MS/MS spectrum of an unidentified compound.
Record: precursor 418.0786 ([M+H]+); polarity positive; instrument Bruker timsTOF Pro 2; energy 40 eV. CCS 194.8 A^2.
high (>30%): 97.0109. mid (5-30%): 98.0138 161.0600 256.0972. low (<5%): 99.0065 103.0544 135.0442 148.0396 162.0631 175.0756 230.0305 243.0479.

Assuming [M+H]+, what neutral mass results? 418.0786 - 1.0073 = 417.0713 Da.
The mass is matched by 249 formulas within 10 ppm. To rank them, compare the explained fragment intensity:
C12H13ClFN9O5 +0.2 ppm, 100%
C14H16ClF4N3O5 -0.3 ppm, 100%
C15H14F3N5O4S -1.3 ppm, 100%
C18H13F2N5O3S +1.5 ppm, 100%
C20H19NO5S2 +2.1 ppm, 99%
Tie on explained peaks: C20H19NO5S2 vs C12H13ClFN9O5. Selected C20H19NO5S2 at +2.1 ppm, RDBE 12.
Main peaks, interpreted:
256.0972 C15H14NO3+, loss of C5H6O2S2
161.0600 C10H9O2+, loss of C10H11NO3S2
97.0109 C5H5S+, loss of C15H15NO5S
Candidate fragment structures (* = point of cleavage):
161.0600 *c1cc(=O)c2ccc(C)cc2o1
97.0109 *Cc1cccs1
It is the C20H19NO5S2 compound drawn as Cc1ccc2c(=O)cc(C(=O)N(Cc3cccs3)C3CCS(=O)(=O)C3)oc2c1.
